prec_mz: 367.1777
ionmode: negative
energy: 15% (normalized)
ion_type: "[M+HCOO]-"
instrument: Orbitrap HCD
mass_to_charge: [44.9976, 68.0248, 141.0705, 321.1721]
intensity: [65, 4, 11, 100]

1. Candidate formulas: C19H22N4O (+0.4 ppm), C11H24ClFN8 (-0.5 ppm), C19H30S2 (+1.9 ppm), C18H26O5 (+4.6 ppm); 12 CHNOPSFCl formulas within 5 ppm
2. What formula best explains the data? C19H22N4O
3. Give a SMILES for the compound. n1(CC(NC(=O)Cc2cccc3ccccc23)C(C)C)ccnn1
